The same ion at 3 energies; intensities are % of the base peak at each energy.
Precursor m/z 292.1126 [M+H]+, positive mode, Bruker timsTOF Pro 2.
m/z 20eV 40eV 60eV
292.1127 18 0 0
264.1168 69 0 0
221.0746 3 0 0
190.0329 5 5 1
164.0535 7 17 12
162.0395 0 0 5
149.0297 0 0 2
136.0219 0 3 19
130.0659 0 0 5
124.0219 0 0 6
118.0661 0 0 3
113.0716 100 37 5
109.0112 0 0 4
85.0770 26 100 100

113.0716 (C5H9N2O+) dominates at low energy and 85.0770 (C4H9N2+) at high energy.
1. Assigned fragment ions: 264.1168 C13H18N3OS+, 164.0535 C9H10NS+, 136.0219 C7H6NS+, 113.0716 C5H9N2O+, 85.0770 C4H9N2+
2. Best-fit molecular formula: C14H17N3O2S
3. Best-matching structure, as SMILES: O=C1CN(CC(=O)N2CCSc3ccccc32)CCN1
4. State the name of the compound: 4-[2-(3,4-dihydro-2H-1,4-benzothiazin-4-yl)-2-oxoethyl]piperazin-2-one
